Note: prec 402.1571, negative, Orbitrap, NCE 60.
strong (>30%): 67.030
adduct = [M+HCOO]-
neutral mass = 357.1590
candidate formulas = C21H19N5O (-0.2 ppm), C13H23N7O3S (+1.6 ppm), C16H19F4N5 (+3.5 ppm); 27 CHNOPSFCl formulas within 5 ppm
formula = C21H19N5O
fragments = 67.030 C3H3N2-
smiles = O=C(Nc1ccc(Cn2ccnc2)cc1)c1cccc(Cn2ccnc2)c1
